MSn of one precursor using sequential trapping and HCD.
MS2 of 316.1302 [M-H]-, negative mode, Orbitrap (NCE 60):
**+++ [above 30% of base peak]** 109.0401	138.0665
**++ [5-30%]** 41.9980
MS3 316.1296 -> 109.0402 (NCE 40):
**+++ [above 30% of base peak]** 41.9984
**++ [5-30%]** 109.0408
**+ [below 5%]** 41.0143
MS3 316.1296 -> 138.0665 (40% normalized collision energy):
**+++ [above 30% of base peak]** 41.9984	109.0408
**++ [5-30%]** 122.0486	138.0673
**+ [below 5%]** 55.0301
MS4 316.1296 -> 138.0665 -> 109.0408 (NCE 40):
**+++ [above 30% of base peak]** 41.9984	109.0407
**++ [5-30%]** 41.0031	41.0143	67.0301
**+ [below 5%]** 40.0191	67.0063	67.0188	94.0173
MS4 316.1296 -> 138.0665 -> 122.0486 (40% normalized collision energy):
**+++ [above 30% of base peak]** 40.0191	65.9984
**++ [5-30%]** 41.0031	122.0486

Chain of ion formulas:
C16H18N3O4- -(C11H13NO3)-> C5H5N2O-
C16H18N3O4- -(C10H10O3)-> C6H8N3O- -(CH3N)-> C5H5N2O-
C16H18N3O4- -(C10H10O3)-> C6H8N3O- -(H2N)-> C6H6N2O-
FORMULA	C16H19N3O4
SMILES	COc1ccc(CC(=O)NCc2nc(=O)cc(C)[nH]2)cc1OC
